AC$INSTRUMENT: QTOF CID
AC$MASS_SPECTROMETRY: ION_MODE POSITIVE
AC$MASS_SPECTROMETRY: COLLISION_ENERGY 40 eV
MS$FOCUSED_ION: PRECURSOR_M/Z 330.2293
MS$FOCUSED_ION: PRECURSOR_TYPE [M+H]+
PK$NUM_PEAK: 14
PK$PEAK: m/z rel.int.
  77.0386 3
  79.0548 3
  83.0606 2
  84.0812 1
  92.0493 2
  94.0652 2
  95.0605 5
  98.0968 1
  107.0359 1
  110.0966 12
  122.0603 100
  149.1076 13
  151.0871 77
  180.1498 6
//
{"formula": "C18H27N5O", "groups": "methoxy, secondary amine, tertiary amine, pyridine, piperidine, pyrazole", "smiles": "COc1cccc(CNCC2CCCN(C)C2c2ccnn2C)n1"}
